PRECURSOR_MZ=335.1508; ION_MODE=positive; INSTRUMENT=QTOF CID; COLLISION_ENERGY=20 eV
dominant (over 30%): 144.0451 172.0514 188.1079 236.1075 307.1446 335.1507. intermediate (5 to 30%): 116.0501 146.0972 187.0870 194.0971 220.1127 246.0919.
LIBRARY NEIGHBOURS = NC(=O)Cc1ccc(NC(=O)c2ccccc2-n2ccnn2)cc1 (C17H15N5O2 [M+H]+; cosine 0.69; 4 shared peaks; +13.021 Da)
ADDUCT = [M+H]+
NEUTRAL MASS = 334.1430
FORMULA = C19H18N4O2
SMILES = c1cccc(C2CN(C(=O)c3ccccc3-n3ccnn3)CCO2)c1
